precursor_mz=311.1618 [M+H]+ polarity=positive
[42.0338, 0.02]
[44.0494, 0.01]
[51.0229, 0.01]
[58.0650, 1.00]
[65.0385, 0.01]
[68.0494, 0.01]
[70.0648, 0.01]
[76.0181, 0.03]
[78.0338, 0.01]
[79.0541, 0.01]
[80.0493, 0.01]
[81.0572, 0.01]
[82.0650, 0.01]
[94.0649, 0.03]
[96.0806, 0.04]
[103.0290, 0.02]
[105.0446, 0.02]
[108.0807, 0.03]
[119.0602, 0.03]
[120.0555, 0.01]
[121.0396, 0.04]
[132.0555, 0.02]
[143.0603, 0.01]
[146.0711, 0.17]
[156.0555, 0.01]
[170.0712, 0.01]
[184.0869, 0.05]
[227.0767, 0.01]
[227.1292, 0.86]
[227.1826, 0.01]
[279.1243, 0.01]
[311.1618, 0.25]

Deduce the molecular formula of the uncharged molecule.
C16H18N6O
Main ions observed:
227.1292 C13H15N4+, 184.0869 C11H10N3+, 146.0711 C8H8N3+, 121.0396 C6H5N2O+, 96.0806 C6H10N+, 76.0181 C5H2N+, 58.0650 C3H8N+
Q: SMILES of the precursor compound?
o1c(C)nnc1CN1CC2CN(c3ccc(C#N)cn3)CC2C1
Instrument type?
Orbitrap ID-X, MSn scans merged into one pseudo-MS2
CE:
merged NCE 20/30/40/60
